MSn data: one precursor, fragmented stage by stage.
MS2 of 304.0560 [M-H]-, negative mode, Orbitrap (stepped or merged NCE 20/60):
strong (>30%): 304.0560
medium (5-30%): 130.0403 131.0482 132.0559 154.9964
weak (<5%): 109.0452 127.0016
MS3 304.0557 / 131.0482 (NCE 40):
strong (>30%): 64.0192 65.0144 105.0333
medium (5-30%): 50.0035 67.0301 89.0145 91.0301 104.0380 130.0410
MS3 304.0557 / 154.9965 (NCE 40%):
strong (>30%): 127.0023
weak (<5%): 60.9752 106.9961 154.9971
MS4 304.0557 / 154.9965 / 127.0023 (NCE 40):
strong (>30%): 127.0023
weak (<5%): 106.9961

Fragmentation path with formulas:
C14H11FN3O2S-, minus C7H6FO2S gives C7H5N3-
FORMULA: C14H12FN3O2S
SMILES: Cc1cc(F)ccc1S(=O)(=O)Nc1ccn2nccc2c1
